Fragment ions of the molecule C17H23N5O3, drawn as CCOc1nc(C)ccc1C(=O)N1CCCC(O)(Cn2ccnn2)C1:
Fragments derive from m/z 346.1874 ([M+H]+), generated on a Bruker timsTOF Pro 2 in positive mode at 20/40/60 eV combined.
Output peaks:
ABUNDANT [30-100%]:
136.040 [C7H6NO2+]; 164.071 [C9H10NO2+]
LESS ABUNDANT [5-30%]:
80.050 [C5H6N+]; 96.081 [C6H10N+]; 108.045 [C6H6NO+]; 346.188 [C17H24N5O3+]
LOW ABUNDANCE [0-5%]:
92.050 [C6H6N+]; 120.045 [C7H6NO+]; 138.055 [C7H8NO2+]; 249.124 [C13H17N2O3+]
